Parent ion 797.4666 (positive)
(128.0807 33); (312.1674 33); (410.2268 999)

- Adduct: [2M+Na]+
- Top-ranked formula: C19H29N7O2
- Elemental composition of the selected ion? C38H58N14NaO4+
- Rings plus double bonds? 9
- Which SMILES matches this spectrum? CCN(C)c1cc(N2CC(O)CC2CNC(=O)CCc2nccn2C)ncn1
- Instrument: Bruker timsTOF Pro 2
- Energy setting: 60 eV
- CCS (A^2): 273.1
